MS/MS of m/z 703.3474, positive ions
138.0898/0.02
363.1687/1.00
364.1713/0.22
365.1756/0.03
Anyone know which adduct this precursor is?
[2M+Na]+
Neutral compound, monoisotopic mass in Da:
340.1787
What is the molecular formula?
C20H24N2O3
Main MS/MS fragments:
363.1687 C20H24N2NaO3+
Deduced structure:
CN(CC1CC(O)C1)C(=O)NCc1ccc(Oc2ccccc2)cc1
Which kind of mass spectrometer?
Bruker timsTOF Pro 2
CE:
40 eV
CCS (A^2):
264.9
